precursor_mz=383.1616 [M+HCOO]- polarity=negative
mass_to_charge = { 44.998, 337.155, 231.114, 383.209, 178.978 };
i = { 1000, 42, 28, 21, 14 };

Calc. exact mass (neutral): 338.1630. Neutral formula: C20H22N2O3. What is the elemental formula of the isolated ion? C21H23N2O5-. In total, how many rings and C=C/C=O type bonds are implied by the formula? 11. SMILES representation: Cc1ccc(Oc2ccccc2CNC(=O)C2CCNC(=O)C2)cc1. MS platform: Orbitrap ID-X. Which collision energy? NCE 20.
